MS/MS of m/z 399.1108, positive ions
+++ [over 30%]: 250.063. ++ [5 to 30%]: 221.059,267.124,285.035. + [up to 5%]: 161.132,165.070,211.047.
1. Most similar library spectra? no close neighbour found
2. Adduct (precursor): [M+H]+
3. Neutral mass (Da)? 398.1033
4. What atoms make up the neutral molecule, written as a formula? C21H19ClN2O4
5. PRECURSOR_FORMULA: C21H20ClN2O4+
6. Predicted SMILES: CN1CCC(NC(=O)c2oc3ccccc3c2COc2ccccc2Cl)C1=O
7. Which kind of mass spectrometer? Bruker timsTOF Pro 2
8. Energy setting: 40 eV
9. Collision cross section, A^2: 272.6
